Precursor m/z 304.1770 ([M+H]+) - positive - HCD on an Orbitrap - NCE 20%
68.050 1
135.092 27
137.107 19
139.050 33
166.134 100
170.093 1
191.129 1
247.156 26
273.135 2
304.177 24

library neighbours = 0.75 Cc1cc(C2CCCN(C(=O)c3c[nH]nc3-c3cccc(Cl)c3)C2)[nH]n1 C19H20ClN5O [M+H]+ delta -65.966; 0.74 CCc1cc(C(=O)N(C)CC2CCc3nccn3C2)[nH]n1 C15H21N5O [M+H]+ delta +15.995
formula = C15H21N5O2
rdbe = 8
smiles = Cc1nc(NC(=O)N(C)Cc2cnc(C(C)C)nc2)oc1C
